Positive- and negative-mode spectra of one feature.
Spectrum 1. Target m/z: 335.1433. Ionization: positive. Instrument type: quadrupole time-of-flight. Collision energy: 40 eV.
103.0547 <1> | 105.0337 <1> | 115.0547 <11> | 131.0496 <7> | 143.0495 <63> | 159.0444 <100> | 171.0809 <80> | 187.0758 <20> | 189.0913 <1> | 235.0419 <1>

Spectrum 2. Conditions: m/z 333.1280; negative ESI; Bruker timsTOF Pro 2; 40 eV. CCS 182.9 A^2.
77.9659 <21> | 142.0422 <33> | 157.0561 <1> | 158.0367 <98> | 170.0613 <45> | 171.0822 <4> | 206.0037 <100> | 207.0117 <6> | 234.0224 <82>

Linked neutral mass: 334.1360 from 335.1433 as [M+H]+, 334.1353 from 333.1280 as [M-H]-
{"formula": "C17H22N2O3S", "fragments": "from the [M+H]+ precursor, 171.0809 C12H11O+; 143.0495 C10H7O+; 115.0547 C9H7+", "smiles": "CCOc1ccc(S(=O)(=O)NCC(N)C2CC2)c2ccccc12"}
